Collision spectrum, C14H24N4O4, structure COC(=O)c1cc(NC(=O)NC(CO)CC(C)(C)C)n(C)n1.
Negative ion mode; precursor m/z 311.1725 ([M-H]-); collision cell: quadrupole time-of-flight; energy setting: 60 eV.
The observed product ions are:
154.0623  24.3 C6H8N3O2- / 152.0458  10.2 C6H6N3O2- / 139.0383  100.0 / 124.0157  4.5 / 110.0245  24.1 C5H4NO2- / 94.0408  4.8 C4H4N3- / 93.0334  3.7 / 80.0255  2.2
